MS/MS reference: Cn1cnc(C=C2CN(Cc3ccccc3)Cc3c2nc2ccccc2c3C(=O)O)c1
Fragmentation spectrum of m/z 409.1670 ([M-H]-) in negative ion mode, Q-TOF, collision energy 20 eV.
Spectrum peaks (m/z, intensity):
91.0554 268
262.1350 110
273.1147 244
365.1769 999
409.1670 385
